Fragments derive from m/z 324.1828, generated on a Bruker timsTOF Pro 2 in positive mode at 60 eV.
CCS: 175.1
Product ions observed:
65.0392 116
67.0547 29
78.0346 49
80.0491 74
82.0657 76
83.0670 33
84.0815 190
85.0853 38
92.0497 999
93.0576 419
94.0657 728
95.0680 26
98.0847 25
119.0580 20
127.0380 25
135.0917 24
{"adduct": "[M+H]+", "formula": "C18H21N5O", "smiles": "CN(Cc1cccnc1)CC1CCN(C(=O)c2cc(C#N)c[nH]2)C1"}
